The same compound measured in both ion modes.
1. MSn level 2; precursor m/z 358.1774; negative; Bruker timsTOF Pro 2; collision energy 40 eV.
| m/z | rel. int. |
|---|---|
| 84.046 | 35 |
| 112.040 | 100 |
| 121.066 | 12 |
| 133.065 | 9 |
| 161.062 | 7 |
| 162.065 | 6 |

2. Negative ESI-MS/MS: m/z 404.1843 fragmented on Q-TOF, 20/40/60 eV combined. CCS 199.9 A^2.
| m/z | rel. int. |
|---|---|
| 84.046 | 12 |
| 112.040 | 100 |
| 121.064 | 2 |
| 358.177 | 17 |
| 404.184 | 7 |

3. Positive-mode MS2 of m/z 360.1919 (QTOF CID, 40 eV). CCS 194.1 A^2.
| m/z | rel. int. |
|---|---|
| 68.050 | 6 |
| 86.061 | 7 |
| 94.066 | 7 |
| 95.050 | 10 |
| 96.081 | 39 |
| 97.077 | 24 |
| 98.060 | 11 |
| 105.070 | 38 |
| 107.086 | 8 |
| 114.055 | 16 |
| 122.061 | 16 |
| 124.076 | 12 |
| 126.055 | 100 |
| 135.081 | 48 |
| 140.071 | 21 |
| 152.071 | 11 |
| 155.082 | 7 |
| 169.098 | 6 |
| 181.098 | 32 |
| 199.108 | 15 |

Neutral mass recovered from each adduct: 359.1847 from 358.1774 as [M-H]-, 359.1861 from 404.1843 as [M+HCOO]-, 359.1846 from 360.1919 as [M+H]+.
Q: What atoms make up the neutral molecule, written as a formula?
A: C19H25N3O4
Q: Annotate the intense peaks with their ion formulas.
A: from the [M+H]+ precursor, 181.098 C9H13N2O2+; 135.081 C9H11O+; 126.055 C6H8NO2+; 105.070 C8H9+; 96.081 C6H10N+
Q: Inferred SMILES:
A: CNC(=O)C1CC(=O)N(C2CN(C(=O)COc3cc(C)cc(C)c3)C2)C1
Q: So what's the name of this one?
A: 1-{1-[2-(3,5-dimethylphenoxy)acetyl]azetidin-3-yl}-N-methyl-5-oxopyrrolidine-3-carboxamide
